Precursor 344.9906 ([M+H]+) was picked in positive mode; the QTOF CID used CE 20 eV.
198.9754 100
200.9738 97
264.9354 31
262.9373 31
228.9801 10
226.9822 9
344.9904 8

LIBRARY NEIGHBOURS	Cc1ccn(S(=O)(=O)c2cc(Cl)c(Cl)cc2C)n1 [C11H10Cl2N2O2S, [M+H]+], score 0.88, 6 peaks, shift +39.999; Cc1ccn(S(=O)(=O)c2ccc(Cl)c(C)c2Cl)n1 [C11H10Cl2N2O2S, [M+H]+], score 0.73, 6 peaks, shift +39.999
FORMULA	C12H13BrN2O3S
GROUPS	methoxy; benzene ring; pyrazole; aryl bromide
SMILES	COc1cc(S(=O)(=O)n2ccc(C)n2)c(C)cc1Br
